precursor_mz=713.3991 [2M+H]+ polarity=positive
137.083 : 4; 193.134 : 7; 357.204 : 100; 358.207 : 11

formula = C18H24N6O2
fragments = 357.204 C18H25N6O2+; 193.134 C11H17N2O+; 137.083 C6H9N4+
smiles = COc1ccccc1N1CCN(C(=O)C2Cn3c(C)nnc3CN2)CC1
instrument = Bruker timsTOF Pro 2
collision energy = stepped 20/40/60 eV
ccs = 282.5
